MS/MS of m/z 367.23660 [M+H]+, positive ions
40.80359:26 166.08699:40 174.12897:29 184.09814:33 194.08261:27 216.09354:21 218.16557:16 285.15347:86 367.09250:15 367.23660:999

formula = C19H26N8
precursor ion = C19H27N8+
smiles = Cc1nc(N2CCN(c3ncnc4ncn(C)c34)CC2)cc(C(C)(C)C)n1
instrument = Orbitrap ID-X
collision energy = NCE 20%
